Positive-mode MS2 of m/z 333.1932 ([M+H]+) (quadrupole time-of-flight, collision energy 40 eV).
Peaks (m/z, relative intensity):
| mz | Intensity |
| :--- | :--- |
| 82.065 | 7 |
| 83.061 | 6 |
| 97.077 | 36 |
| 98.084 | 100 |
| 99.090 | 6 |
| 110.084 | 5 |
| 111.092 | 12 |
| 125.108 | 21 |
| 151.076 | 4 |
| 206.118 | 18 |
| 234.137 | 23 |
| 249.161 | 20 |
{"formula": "C17H24N4O3", "fragments": "234.137 C13H18N2O2+; 98.084 C5H10N2+; 97.077 C5H9N2+", "smiles": "COc1ccccc1OCCN1CCN(C)C(c2nc(C)no2)C1"}
